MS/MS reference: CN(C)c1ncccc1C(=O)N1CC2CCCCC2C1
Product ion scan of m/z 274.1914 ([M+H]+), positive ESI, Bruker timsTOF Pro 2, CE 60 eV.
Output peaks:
Peak m/z = 149.072 131.060 122.060 121.076 121.040 120.044 119.061 108.044 106.052 105.045 104.050 103.028 95.060 94.065 93.057 93.045 92.049 80.049 78.034 77.038
Int. = 178 54 43 220 37 30 51 24 80 73 99 21 60 208 76 117 171 269 1000 37
label = [C8H9N2O+] [C8H7N2+] [C7H8NO+] [C7H9N2+] [C6H5N2O+] [C7H6NO+] [C7H7N2+] [C6H6NO+] [C6H6N2+] [C6H5N2+] [C7H6N+] [C6H3N2+] - [C6H8N+] [C6H7N+] [C5H5N2+] [C6H6N+] [C5H6N+] [C5H4N+] [C6H5+]
Collision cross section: 166.8
